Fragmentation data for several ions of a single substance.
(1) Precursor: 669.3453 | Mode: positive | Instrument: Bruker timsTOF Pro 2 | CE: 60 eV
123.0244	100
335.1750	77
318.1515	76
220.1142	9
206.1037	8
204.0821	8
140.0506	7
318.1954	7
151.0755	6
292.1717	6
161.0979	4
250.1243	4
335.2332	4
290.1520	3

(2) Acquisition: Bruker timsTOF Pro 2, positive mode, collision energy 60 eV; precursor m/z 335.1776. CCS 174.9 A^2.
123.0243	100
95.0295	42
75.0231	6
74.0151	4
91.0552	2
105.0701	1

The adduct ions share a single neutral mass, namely 334.1690 from 669.3453 as [2M+H]+; 334.1703 from 335.1776 as [M+H]+.
Formula	C18H23FN2O3
Fragments	from the [2M+H]+ precursor, 250.1243 C14H17FNO2+; 204.0821 C12H11FNO+; 151.0755 C9H11O2+; 140.0506 C7H7FNO+; 123.0244 C7H4FO+
Smiles	NC(=O)C1CCOC1CC1CCN(C(=O)c2ccccc2F)CC1
Name	(2R,3R)-2-{[1-(2-fluorobenzoyl)piperidin-4-yl]methyl}oxolane-3-carboxamide
